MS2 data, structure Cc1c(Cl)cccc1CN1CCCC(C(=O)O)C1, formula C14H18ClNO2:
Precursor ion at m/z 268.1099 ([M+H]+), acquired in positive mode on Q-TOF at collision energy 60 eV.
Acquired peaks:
strong (>30%): 103.0553 [C8H7+] 77.0398 [C6H5+] 139.0319 [C8H8Cl+] 104.0627 [C8H8+]
medium (5-30%): 102.0474 [C8H6+]
weak (<5%): 137.0156 [C8H6Cl+] 101.0395 [C8H5+] 99.0004
